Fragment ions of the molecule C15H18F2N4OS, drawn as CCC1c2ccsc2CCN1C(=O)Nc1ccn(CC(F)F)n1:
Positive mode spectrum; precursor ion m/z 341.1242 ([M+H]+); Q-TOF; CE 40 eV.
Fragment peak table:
{91.055, 5} {97.011, 20} {105.070, 12} {109.011, 3} {111.027, 15} {115.055, 8} {117.070, 34} {118.078, 12}
{123.027, 15} {128.062, 3} {135.027, 3} {136.034, 11} {139.058, 7} {148.069, 16} {149.042, 20} {151.058, 100}
{154.042, 10} {174.048, 92}
CCS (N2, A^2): 179.7
